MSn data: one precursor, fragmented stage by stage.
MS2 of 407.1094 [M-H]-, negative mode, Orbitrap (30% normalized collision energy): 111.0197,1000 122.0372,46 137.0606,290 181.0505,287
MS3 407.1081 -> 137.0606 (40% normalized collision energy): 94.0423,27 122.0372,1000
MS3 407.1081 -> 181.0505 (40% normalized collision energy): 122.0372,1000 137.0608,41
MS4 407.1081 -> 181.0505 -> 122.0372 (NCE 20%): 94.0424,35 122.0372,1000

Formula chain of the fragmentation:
C18H19N2O9- -(C10H10N2O7)-> C8H9O2-
C18H19N2O9- -(C9H10N2O5)-> C9H9O4- -(C2H3O2)-> C7H6O2-
{"formula": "C18H20N2O9", "class": "Nucleosides, nucleotides, and analogues > Pyrimidine nucleosides", "smiles": "COc1cc(O)cc(C)c1C(=O)OC1C(O)C(CO)OC1n1ccc(=O)[nH]c1=O", "name": "Kipukasin H", "reported_from": "Aspergillus versicolor"}
